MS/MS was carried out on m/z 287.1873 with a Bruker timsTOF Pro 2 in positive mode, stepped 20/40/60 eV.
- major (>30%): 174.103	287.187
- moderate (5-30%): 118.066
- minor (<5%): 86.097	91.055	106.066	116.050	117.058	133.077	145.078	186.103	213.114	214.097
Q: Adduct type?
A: [M+H]+
Q: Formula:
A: C16H22N4O
Q: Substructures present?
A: amide, benzene ring
Q: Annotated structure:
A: Cc1cccc(-c2nc(C)nn2CC(=O)NCC(C)C)c1
Q: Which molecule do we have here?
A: 2-[3-methyl-5-(3-methylphenyl)-1H-1,2,4-triazol-1-yl]-N-(2-methylpropyl)acetamide
